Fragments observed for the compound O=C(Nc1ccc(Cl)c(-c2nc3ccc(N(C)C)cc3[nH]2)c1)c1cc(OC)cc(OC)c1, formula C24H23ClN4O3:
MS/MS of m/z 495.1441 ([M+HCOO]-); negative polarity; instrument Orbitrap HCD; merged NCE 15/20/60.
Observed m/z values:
HIGH (30-100%): [449.137]
MID (5-30%): [108.021; 296.046; 311.069; 433.106]
LOW (0-5%): [95.014; 122.037; 123.045; 275.093; 295.038; 353.139; 397.129]
